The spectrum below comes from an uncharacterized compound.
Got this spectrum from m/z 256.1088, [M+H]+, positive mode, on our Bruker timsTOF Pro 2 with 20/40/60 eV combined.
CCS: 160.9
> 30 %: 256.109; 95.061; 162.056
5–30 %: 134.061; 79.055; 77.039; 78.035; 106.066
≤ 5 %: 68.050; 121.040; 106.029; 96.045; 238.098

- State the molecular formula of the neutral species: C14H13N3O2
- Putative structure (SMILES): O=C(Nc1cccnc1)c1cc2c([nH]c1=O)CCC2
